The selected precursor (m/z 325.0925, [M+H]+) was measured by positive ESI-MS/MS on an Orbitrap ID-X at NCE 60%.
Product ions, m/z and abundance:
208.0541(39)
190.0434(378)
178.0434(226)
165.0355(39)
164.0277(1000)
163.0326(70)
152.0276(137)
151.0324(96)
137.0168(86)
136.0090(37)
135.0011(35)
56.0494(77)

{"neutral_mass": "324.0856", "fragments": "190.0434 C9H8N3S+, 178.0434 C8H8N3S+, 165.0355 C7H7N3S+, 164.0277 C7H6N3S+, 163.0326 C8H7N2S+, 152.0276 C6H6N3S+, 137.0168 C6H5N2S+, 56.0494 C3H6N+", "formula": "C14H14F2N4OS", "smiles": "c1csc2c(N3CC(NC(=O)C4CC(F)(F)C4)C3)ncnc12"}
